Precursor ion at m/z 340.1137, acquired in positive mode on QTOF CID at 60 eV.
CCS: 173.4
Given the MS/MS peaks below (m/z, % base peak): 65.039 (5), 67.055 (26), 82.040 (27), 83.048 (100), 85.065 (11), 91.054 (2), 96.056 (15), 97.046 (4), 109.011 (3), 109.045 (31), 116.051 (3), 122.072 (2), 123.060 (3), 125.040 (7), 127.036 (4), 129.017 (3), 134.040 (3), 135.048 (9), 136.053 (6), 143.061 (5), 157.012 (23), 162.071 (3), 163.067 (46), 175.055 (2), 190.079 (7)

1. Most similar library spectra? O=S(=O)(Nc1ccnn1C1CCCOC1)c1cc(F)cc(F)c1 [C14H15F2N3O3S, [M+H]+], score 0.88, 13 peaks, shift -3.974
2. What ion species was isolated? [M+H]+
3. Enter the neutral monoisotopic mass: 339.1053
4. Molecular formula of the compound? C15H18FN3O3S
5. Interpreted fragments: 157.012 C7H6FOS+; 109.045 C7H6F+; 97.046 C6H6F+; 96.056 C4H6N3+; 85.065 C5H9O+; 83.048 C5H7O+; 82.040 C3H4N3+; 67.055 C5H7+
6. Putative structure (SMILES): Cc1ccc(S(=O)(=O)Nc2ccnn2C2CCCOC2)c(F)c1
7. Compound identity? 2-fluoro-4-methyl-N-[1-(oxan-3-yl)-1H-pyrazol-5-yl]benzene-1-sulfonamide
